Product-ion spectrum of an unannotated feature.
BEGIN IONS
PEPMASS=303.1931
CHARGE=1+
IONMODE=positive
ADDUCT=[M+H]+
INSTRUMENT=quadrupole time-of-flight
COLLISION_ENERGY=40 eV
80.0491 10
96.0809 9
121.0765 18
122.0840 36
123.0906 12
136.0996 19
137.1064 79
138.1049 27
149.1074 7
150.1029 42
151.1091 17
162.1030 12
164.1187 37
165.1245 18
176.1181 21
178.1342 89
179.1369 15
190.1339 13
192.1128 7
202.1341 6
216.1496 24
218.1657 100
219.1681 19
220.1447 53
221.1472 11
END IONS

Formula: C15H22N6O
Groups: alcohol; aniline nitrogen; piperidine; pyrimidine
Smiles: Cc1nc(C)c(C)c(N2CCCC(O)(Cn3ccnn3)C2)n1
